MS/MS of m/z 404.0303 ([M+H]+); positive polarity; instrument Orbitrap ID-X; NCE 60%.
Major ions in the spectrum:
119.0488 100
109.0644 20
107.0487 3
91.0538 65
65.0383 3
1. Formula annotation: C19H18BrNO2S
2. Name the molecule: 4-bromo-2-(1-pyrrolidinylcarbonothioyl)phenyl 2-methylbenzoate
3. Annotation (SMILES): C(=O)(Oc1ccc(Br)cc1C(=S)N1CCCC1)c1ccccc1C
